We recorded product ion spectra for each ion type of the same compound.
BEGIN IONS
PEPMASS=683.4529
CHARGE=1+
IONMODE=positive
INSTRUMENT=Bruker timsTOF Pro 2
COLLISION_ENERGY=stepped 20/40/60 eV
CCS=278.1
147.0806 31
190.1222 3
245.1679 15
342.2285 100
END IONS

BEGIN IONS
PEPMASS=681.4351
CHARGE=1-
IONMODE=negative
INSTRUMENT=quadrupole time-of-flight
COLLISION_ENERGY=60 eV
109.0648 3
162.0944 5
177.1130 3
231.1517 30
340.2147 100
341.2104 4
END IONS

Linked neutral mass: 341.2228 from 683.4529 as [2M+H]+, 341.2212 from 681.4351 as [2M-H]-
{"formula": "C19H27N5O", "fragments": "from the [2M-H]- precursor, 340.2147 C19H26N5O-; 231.1517 C14H19N2O-; 162.0944 C10H12NO-", "smiles": "CCc1nc(CN2CCN(C(=O)c3ccc(C(C)C)cc3)CC2)n[nH]1"}
